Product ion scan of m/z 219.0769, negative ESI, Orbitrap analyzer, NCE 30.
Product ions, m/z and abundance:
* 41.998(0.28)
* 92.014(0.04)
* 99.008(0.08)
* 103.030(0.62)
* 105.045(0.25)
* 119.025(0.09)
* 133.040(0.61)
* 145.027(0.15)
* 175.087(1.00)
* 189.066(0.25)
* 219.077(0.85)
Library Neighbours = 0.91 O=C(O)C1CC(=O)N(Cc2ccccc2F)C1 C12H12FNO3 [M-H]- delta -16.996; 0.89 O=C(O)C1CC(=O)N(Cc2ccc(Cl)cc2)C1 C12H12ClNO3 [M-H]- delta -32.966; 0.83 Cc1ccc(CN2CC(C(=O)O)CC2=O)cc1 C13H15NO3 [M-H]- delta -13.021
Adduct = [M-H]-
Neutral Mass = 220.0848
Formula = C11H12N2O3
Fragments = 175.087 C10H11N2O-; 133.040 C7H5N2O-; 105.045 C6H5N2-; 103.030 C6H3N2-; 41.998 CNO-
Neutral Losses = CO2 (carbon dioxide) to 175.087
Diagnostic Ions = 41.998 = cyanate
Smiles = O=C(O)C1CC(=O)N(Cc2cccnc2)C1
